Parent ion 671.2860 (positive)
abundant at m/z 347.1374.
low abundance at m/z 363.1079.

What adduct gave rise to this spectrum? [2M+Na]+. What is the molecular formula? C19H20N2O3. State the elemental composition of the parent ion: C38H40N4NaO6+. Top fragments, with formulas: 347.1374 C19H20N2NaO3+. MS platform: Bruker timsTOF Pro 2. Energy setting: 20 eV. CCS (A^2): 264.1.
